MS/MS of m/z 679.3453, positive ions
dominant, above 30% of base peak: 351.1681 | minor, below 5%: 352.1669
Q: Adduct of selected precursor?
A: [2M+Na]+
Q: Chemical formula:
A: C19H24N2O3
Q: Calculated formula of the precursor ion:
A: C38H48N4NaO6+
Q: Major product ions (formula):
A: 351.1681 C19H24N2NaO3+
Q: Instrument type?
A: Bruker timsTOF Pro 2
Q: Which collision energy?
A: 20 eV
Q: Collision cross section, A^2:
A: 258.1
